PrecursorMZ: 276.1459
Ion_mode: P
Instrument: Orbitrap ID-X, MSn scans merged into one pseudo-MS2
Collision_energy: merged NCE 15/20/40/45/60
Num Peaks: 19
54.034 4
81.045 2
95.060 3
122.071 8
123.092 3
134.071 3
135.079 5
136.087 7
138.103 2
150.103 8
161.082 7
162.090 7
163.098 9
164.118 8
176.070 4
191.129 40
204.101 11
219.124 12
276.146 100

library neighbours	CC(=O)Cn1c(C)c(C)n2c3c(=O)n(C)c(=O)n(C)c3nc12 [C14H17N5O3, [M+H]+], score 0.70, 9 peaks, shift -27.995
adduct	[M+H]+
neutral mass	275.1382
formula	C13H17N5O2
rdbe	8
class	Imidazopyrimidines / Purines and purine derivatives
smiles	CCn1c(C)c(C)n2c3c(=O)n(C)c(=O)n(C)c3nc12
